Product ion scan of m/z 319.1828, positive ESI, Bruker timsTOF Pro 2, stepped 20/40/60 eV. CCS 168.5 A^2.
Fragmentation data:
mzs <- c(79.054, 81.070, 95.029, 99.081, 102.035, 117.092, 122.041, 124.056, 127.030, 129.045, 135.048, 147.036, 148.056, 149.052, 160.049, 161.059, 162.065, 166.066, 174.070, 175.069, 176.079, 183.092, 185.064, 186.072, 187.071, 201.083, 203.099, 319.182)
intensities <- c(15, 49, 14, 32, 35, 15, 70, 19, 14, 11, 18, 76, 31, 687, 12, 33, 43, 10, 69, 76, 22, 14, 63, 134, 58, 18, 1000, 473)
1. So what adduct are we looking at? [M+H]+
2. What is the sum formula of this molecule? C18H23FN2O2
3. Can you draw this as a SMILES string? N#Cc1c(F)cccc1N1CCC(OCC2CCCCO2)CC1
